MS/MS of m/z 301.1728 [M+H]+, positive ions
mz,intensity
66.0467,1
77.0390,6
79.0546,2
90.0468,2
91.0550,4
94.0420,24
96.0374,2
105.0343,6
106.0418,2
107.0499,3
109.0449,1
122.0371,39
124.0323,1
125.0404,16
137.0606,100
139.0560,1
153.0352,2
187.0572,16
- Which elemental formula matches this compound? C15H22F2N2O2
- Determine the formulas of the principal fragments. 187.0572 C9H9F2O2+, 137.0606 C8H9O2+, 122.0371 C7H6O2+
- Report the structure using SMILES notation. C1CC(CNC)N(Cc2ccc(OC)c(OC(F)F)c2)C1
- Instrument: Bruker timsTOF Pro 2
- Energy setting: 60 eV
- CCS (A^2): 165.8
